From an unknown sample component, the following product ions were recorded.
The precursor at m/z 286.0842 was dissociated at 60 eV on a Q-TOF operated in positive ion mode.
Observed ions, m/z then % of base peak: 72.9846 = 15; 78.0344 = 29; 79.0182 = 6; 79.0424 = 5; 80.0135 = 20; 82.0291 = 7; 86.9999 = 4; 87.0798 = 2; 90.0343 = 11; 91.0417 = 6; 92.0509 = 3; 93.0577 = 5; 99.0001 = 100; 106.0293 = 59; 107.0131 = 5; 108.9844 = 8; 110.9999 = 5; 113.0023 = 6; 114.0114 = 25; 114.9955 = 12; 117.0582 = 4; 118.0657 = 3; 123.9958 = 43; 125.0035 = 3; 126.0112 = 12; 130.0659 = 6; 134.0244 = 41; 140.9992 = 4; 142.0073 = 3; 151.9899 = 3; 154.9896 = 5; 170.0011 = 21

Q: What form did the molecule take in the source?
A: [M+H]+
Q: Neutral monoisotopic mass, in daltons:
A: 285.0768
Q: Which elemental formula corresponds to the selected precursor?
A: C13H17ClNO4+
Q: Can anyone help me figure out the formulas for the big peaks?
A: 134.0244 C7H4NO2+, 123.9958 C6H3ClN+, 106.0293 C6H4NO+
Q: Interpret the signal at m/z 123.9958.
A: C6H3ClN+
Q: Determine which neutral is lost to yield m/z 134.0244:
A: C6H13ClO2
Q: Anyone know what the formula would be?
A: C13H16ClNO4
Q: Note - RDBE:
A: 6
Q: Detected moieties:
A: carboxylic acid; amide; benzene ring; aryl chloride
Q: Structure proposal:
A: CCOC(CC)C(=O)Nc1ccc(Cl)c(C(=O)O)c1
Q: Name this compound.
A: 2-chloro-5-(2-ethoxybutanamido)benzoic acid
